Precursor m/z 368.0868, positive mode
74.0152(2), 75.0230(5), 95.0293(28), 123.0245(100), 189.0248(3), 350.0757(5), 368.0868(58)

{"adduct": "[M+H]+", "formula": "C19H14FN3O2S", "fragments": "350.0757 C19H13FN3OS+; 123.0245 C7H4FO+; 95.0293 C6H4F+; 75.0230 C6H3+", "groups": "amide; methoxy; nitrile; benzene ring; thiazole; aryl fluoride", "smiles": "COc1ccc(-c2csc(NC(=O)c3ccccc3F)n2)cc1CC#N", "instrument": "Bruker timsTOF Pro 2", "collision_energy": "stepped 20/40/60 eV", "ccs": "188.8"}
